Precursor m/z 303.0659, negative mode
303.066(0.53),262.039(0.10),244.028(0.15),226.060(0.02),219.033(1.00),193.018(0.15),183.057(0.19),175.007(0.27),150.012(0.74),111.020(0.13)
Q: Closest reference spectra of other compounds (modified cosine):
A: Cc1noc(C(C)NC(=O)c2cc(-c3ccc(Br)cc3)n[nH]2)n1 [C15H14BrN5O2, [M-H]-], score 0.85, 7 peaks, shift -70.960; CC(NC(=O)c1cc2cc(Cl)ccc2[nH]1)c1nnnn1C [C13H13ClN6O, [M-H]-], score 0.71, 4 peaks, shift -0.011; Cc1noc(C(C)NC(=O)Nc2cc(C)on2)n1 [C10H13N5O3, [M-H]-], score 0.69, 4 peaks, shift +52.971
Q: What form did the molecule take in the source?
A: [M-H]-
Q: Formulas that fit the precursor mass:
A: C17H14F2OS (-0.5 ppm), C14H13ClN4O2 (+1.6 ppm), C8H18Cl2N4O4 (+8.8 ppm); 70 CHNOPSFCl formulas within 10 ppm
Q: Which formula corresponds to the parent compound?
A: C14H13ClN4O2
Q: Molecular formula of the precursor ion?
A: C14H12ClN4O2-
Q: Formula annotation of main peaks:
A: 219.033 C11H8ClN2O-; 193.018 C9H6ClN2O-; 183.057 C11H7N2O-; 175.007 C9H4ClN2-; 150.012 C8H5ClN-
Q: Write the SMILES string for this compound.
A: Cc1noc(C(C)NC(=O)c2[nH]c3ccccc3c2Cl)n1
Q: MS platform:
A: Bruker timsTOF Pro 2
Q: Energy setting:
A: 20 eV
Q: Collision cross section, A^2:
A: 174.5
